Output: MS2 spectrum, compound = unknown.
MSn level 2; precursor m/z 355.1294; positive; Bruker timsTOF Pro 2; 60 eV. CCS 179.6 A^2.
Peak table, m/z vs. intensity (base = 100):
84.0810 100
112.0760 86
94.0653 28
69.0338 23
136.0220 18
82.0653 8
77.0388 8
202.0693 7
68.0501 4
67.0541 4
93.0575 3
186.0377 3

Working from [M+H]+: M = 355.1294 - 1.0073 = 354.1221 Da.
Formula: C17H20F2N2O2S, +2.2 ppm, RDBE 8 (one of 93 candidates at 10 ppm).
So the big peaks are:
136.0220 C7H6NS+, loss of C10H15F2NO2
112.0760 C6H10NO+, loss of C11H11F2NOS
94.0653 C6H8N+, loss of C11H13F2NO2S
84.0810 C5H10N+, loss of C12H11F2NO2S; tetrahydropyridinium (piperidine type)
69.0338 C4H5O+, loss of C13H16F2N2OS
The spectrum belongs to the C17H20F2N2O2S compound O=C(Nc1ccccc1SC(F)F)C1CCN(C(=O)C2CC2)CC1.
Remember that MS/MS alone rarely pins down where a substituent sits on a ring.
